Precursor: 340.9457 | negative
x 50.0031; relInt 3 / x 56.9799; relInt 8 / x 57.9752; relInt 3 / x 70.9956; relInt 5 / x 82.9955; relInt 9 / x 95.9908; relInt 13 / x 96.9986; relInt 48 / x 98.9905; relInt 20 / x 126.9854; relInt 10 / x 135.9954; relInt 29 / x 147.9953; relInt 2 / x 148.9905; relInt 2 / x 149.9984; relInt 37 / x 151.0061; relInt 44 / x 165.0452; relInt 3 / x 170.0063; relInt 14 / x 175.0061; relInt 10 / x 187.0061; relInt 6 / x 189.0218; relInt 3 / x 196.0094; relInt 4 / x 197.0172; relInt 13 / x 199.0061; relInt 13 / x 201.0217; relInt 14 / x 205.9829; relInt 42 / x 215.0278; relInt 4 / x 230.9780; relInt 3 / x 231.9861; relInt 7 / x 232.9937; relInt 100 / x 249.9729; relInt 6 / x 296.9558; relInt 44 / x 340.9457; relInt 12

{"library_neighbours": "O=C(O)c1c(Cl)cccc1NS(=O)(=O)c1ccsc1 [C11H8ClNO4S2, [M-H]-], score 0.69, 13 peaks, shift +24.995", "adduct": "[M-H]-", "neutral_mass": "341.9536", "formula": "C12H7ClN2O4S2", "fragments": "296.9558 C11H6ClN2O2S2-, 151.0061 C7H4ClN2-, 149.9984 C7H3ClN2-", "smiles": "N#Cc1cc(NS(=O)(=O)c2ccc(C(=O)O)s2)ccc1Cl", "instrument": "Orbitrap ID-X", "collision_energy": "NCE 45%"}
